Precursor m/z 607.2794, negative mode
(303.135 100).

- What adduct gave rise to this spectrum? [2M-H]-
- What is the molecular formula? C16H20N2O4
- Interpreted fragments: 303.135 C16H19N2O4-
- Instrument: Bruker timsTOF Pro 2
- Which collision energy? 20 eV
- Collision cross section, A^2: 233.8
